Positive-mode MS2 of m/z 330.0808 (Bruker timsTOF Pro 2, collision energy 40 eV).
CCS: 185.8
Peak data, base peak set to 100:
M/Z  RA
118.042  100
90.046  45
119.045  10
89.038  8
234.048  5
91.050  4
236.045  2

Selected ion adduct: [M+H]+
Which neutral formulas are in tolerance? C17H13ClFN3O (+1.2 ppm), C10H15F3N3O4P (-5.2 ppm), C17H16ClN3S (-5.5 ppm), C10H18ClFN3O4P (+8.4 ppm); 71 CHNOPSFCl formulas within 10 ppm
Elemental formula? C17H13ClFN3O
Assigned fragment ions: 234.048 C13H10ClFN+, 89.038 C7H5+
Sum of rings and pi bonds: 12
Library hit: N-(4-chloro-2-fluorophenyl)-4-[(1H-pyrazol-1-yl)methyl]benzamide
SMILES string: O=C(Nc1ccc(Cl)cc1F)c1ccc(Cn2cccn2)cc1
